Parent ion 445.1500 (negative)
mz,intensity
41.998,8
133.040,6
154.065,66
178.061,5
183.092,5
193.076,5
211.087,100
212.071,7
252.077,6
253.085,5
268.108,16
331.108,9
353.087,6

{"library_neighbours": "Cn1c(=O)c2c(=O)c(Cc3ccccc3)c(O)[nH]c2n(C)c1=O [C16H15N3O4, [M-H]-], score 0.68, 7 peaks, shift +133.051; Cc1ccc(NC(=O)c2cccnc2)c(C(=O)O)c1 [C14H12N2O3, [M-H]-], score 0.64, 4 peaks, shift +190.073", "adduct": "[M-H]-", "neutral_mass": "446.1590", "candidate_formulas": "C17H24F6N4OS (-0.5 ppm), C24H27FO5S (+2.1 ppm), C17H32Cl2N2O7 (-3.1 ppm), C19H34Cl2FO4P (+3.8 ppm), C24H22N4O5 (-3.9 ppm); 120 CHNOPSFCl formulas within 5 ppm", "formula": "C24H22N4O5", "fragments": "353.087 C17H13N4O5-; 268.108 C15H14N3O2-; 252.077 C14H10N3O2-; 178.061 C8H8N3O2-; 41.998 CNO-", "groups": "amide; benzene ring; pyrimidine", "smiles": "Cn1c(=O)c2cc(C(=O)Nc3ccc4c(c3)OCCO4)n(Cc3ccccc3)c2n(C)c1=O", "instrument": "Orbitrap ID-X", "collision_energy": "45% (normalized)"}
